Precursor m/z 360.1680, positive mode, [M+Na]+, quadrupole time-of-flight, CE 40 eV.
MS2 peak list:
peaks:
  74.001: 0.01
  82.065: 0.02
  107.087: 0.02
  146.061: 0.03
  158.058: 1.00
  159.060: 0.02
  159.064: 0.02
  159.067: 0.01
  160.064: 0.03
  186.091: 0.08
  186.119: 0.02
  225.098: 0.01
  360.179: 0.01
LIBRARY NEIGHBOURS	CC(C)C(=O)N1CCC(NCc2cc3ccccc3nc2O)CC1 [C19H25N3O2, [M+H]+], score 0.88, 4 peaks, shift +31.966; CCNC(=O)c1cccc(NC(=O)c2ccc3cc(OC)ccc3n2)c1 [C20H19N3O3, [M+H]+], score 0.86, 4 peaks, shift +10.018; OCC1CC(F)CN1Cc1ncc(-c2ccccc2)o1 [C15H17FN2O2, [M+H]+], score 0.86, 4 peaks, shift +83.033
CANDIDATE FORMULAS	C20H23N3O2 (-0.7 ppm), C17H24FN3O3 (-4.1 ppm), C12H24FN5O5 (+7.8 ppm), C12H28ClN7S (-8.2 ppm); 29 CHNOPSFCl formulas within 10 ppm
FORMULA	C20H23N3O2
PRECURSOR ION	C20H23N3NaO2+
FRAGMENTS	186.091 C12H12NO+, 158.058 C8H9NNaO+
GROUPS	amide; benzene ring; pyridine; indole
SMILES	CCCn1cc(C(=O)NCc2c(C)cc(C)[nH]c2=O)c2ccccc21
